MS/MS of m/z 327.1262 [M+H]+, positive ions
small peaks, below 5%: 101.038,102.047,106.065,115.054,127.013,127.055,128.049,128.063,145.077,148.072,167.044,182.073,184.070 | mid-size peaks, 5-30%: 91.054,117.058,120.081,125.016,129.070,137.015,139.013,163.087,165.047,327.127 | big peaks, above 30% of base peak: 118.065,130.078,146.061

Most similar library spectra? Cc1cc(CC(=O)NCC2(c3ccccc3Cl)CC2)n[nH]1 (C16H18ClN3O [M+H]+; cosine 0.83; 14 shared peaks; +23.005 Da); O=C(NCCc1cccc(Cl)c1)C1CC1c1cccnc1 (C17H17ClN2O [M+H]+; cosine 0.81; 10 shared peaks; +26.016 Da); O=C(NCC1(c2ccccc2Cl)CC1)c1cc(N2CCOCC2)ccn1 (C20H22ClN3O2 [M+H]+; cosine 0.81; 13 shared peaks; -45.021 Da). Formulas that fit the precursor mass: C19H19ClN2O (+1.0 ppm), C10H23N4O4PS (+3.6 ppm), C12H18N6O3S (+8.6 ppm), C16H23ClN2OS (-9.3 ppm); 55 CHNOPSFCl formulas within 10 ppm. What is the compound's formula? C19H19ClN2O. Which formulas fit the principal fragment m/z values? 146.061 C9H8NO+; 130.078 C10H10+; 118.065 C8H8N+. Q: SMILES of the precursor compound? O=C(NCC1(c2cccc(Cl)c2)CC1)C1CC1c1cccnc1. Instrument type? Bruker timsTOF Pro 2. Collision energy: 40 eV. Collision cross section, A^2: 175.9.
